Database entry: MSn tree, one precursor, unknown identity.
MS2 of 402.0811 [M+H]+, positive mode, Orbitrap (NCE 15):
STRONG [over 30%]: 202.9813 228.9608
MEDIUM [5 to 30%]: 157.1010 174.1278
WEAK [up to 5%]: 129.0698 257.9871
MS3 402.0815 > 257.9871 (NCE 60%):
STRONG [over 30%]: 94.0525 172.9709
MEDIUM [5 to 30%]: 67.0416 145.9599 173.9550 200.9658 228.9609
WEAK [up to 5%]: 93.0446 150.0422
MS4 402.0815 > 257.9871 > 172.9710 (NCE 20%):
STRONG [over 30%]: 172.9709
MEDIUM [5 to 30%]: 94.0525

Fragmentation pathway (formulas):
C19H21BrN3O2+ -(C11H12)-> C8H9BrN3O2+ -(C3H3NO2)-> C5H6BrN2+
{"formula": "C19H20BrN3O2", "smiles": "Cn1cc(Br)cc(NC(=O)N2CC3(CCC3)C2c2ccccc2)c1=O"}
